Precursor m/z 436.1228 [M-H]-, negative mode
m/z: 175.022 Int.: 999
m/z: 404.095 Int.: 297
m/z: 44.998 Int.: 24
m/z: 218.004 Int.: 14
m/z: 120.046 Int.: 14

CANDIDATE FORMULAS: C23H21FN3O3P (-0.9 ppm), C24H23NO5S (+0.9 ppm), C12H24FN3O13 (+1.7 ppm), C17H26ClF5NO2P (-2.1 ppm), C14H21F6N5O2S (-4.4 ppm); 112 CHNOPSFCl formulas within 5 ppm
FORMULA: C24H23NO5S
FRAGMENTS: 404.095 C23H18NO4S-; 175.022 C10H7OS-
NAME: Aleglitazar
SMILES: c1ccc(-c2nc(CCOc3ccc(CC(OC)C(=O)O)c4sccc34)c(C)o2)cc1
INSTRUMENT: Orbitrap ID-X
COLLISION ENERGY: NCE 30
